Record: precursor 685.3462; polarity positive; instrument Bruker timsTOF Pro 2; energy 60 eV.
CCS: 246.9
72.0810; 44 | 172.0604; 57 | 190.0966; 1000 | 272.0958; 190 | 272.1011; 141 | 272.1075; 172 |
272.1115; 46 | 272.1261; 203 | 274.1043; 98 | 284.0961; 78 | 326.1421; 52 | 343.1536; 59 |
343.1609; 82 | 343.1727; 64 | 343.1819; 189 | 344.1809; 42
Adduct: [2M+H]+
Formula: C18H22N4O3
Groups: amide; lactam; benzene ring; pyrimidine
Smiles: CC(C)N1CC(C(=O)N(C)Cc2nc3ccccc3c(=O)[nH]2)CC1=O
